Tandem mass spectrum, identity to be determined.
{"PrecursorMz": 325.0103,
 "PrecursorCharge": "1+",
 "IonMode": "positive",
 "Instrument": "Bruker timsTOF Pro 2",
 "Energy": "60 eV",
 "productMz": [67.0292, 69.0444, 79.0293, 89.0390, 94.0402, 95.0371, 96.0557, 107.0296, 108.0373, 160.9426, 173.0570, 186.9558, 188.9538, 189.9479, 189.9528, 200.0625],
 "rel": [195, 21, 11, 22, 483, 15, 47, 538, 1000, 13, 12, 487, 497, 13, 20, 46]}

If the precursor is [M+H]+, then M = 325.0103 - 1.0073 = 324.0030 Da.
The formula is C12H10BrFN4O (+2.5 ppm, RDBE 9).
Peak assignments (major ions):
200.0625 C11H7FN3+, loss of CH4BrNO
186.9558 C7H5BrF+, loss of C5H6N4O
108.0373 C7H5F+, loss of C5H6BrN4O
107.0296 C7H4F+, loss of C5H7BrN4O
96.0557 C4H6N3+, loss of C8H5BrFNO
94.0402 C4H4N3+, loss of C8H7BrFNO
Best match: 3-amino-N-[(5-bromo-2-fluorophenyl)methyl]pyrazine-2-carboxamide (C12H10BrFN4O), SMILES Fc1ccc(Br)cc1CNC(=O)c1nccnc1N
